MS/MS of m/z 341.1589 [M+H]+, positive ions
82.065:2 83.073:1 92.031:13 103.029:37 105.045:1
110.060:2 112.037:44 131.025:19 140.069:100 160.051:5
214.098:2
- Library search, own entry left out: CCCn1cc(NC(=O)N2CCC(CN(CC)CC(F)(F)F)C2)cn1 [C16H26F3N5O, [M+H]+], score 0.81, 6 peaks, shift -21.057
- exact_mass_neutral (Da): 340.1511
- Elemental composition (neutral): C16H19F3N4O
- Any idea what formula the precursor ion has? C16H20F3N4O+
- Product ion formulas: 140.069 C5H9F3N+, 112.037 C3H5F3N+, 103.029 C6H3N2+
- Assigned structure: CCN(CC1CCN(C(=O)c2ccc(C#N)cn2)C1)CC(F)(F)F
- Instrument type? Bruker timsTOF Pro 2
- CE: 40 eV
- CCS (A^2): 174.2
